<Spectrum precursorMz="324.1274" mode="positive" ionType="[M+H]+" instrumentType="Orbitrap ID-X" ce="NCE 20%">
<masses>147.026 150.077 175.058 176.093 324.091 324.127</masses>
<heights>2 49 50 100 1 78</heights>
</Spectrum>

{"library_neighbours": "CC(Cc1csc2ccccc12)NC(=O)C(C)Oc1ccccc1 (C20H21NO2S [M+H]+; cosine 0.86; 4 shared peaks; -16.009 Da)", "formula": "C17H17N5S", "precursor_ion": "C17H18N5S+", "fragments": "176.093 C8H10N5+, 175.058 C11H11S+, 150.077 C6H8N5+", "smiles": "c1sc2ccccc2c1CC(C)Nc1ncnc2c1ncn2C"}
